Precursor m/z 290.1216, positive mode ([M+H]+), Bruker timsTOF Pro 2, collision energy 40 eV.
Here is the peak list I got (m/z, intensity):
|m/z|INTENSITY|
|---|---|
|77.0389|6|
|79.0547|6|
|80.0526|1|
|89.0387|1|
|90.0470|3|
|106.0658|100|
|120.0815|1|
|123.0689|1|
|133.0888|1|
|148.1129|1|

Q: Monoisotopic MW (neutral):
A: 289.1136
Q: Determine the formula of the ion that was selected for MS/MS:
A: C16H20NO2S+
Q: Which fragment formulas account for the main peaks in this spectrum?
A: 106.0658 C7H8N+, 79.0547 C6H7+, 77.0389 C6H5+
Q: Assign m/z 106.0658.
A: C7H8N+
Q: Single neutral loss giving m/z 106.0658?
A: C9H12O2S
Q: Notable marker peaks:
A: 77.0389 = phenyl
Q: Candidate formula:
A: C16H19NO2S
Q: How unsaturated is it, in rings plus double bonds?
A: 8
Q: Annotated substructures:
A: aniline nitrogen, benzene ring
Q: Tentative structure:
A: CC(C)Nc1cccc(CS(=O)(=O)c2ccccc2)c1
